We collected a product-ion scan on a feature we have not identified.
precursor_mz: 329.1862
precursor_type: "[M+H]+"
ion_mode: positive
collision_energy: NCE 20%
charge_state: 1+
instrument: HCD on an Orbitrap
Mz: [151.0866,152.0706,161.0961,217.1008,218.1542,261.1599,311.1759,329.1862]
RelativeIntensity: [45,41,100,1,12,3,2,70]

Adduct [M+H]+ -> M = 329.1862 - 1.0073 = 328.1789 Da
Only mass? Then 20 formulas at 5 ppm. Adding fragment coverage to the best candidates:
C19H24N2O3 +0.7 ppm, 99%
C16H25FN2O4 -2.8 ppm, 97%
C13H25N6O2P +3.8 ppm, 99%
Parsimony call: C19H24N2O3 (+0.7 ppm, RDBE 9) beats C13H25N6O2P, which covers the fragments equally but needs more heteroatom kinds.
Major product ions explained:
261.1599 C15H21N2O2+, loss of C4H4O
218.1542 C14H20NO+, loss of C5H5NO2
161.0961 C11H13O+, loss of C8H12N2O2
152.0706 C8H10NO2+, loss of C11H15NO
151.0866 C8H11N2O+, loss of C11H14O2
Candidate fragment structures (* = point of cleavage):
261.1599 *C(=O)NCCCNC(=O)c1ccc(C(C)(C)C)cc1
218.1542 *CCCNC(=O)c1ccc(C(C)(C)C)cc1
161.0961 *C(=O)c1ccc(C(C)(C)C)cc1
152.0706 *CCCNC(=O)c1ccco1
The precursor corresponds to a C19H24N2O3 species with structure CC(C)(C)c1ccc(C(=O)NCCCNC(=O)c2ccco2)cc1.
